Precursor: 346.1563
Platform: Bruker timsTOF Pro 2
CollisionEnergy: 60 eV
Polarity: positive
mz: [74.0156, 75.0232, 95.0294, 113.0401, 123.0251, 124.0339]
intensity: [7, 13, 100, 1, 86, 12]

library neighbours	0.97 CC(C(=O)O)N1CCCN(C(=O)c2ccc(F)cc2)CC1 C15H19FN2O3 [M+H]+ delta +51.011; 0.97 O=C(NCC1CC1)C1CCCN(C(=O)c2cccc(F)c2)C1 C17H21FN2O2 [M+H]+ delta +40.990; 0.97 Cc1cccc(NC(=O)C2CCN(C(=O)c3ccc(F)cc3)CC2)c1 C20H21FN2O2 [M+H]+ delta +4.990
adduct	[M+H]+
neutral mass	345.1489
formula	C18H20FN3O3
fragments	124.0339 C7H5FO+, 123.0251 C7H4FO+, 95.0294 C6H4F+, 75.0232 C6H3+
smiles	c1cc(F)ccc1C(=O)N1CCCN(C(=O)c2ncoc2CC)CC1
